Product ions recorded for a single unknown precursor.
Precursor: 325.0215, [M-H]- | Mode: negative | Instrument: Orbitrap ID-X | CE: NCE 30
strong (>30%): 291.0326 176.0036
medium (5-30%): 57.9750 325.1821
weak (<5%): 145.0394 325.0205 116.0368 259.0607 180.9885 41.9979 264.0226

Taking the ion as [M-H]-, the neutral mass is 325.0215 + 1.0073 = 326.0288 Da.
The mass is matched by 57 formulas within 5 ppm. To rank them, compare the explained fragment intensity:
C15H10N4OS2 -2.5 ppm, 100%
C7H12ClFN8S2 -3.4 ppm, 99%
C9H9F3N4O4S -2.7 ppm, 98%
Anyone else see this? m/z 41.9979 fits CNO- from C15H10N4OS2 but nothing from C7H12ClFN8S2.
Final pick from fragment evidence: C15H10N4OS2, at -2.5 ppm, RDBE 13.
Consistent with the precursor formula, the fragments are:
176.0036 C8H4N2OS-, loss of C7H5N2S
145.0394 C8H5N2O-, loss of C7H4N2S2
116.0368 C7H4N2-, loss of C8H5N2OS2
Rough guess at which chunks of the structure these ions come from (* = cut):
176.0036 *Sc1nc(=O)c2ccccc2[nH]1
145.0394 *c1nc(=O)c2ccccc2[nH]1
We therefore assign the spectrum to O=c1nc(SCc2cccc3nsnc23)[nH]c2ccccc12, a compound of formula C15H10N4OS2.
